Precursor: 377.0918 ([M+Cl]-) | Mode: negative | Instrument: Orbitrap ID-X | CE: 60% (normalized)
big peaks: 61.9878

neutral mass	342.1225
formula	C13H21F3N2O3S
smiles	CC(C)NC(=O)CN1CC2C(C(F)(F)F)(CCCS2(=O)=O)C1
